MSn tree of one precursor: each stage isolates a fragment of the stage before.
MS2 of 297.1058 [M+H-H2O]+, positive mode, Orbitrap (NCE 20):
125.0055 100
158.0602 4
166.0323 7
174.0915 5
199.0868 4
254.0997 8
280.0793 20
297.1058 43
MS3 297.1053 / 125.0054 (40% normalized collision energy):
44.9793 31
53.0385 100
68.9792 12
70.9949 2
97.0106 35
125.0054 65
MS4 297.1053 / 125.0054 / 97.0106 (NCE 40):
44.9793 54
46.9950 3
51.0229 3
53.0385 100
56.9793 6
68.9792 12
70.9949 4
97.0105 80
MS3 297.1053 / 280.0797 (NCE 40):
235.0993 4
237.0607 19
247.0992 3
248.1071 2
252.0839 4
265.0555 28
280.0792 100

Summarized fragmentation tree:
C17H17N2OS+, minus C11H12N2 gives C6H5OS+, minus CO gives C5H5S+
C17H17N2OS+, minus H3N gives C17H14NOS+
Which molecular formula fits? C17H18N2O2S
Putative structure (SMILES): Cc1csc(C(=O)NCC(O)c2cn(C)c3ccccc23)c1
